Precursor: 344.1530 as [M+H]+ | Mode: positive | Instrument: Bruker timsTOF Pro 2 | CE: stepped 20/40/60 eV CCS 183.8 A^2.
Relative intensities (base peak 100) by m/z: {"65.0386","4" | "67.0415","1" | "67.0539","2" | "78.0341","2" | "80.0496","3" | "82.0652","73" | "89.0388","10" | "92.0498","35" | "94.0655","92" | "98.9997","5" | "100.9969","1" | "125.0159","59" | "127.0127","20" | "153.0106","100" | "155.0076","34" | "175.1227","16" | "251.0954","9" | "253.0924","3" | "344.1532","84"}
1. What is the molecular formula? C19H22ClN3O
2. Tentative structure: Cc1cc(Cl)ccc1C(=O)NC1CCN(Cc2cccnc2)CC1
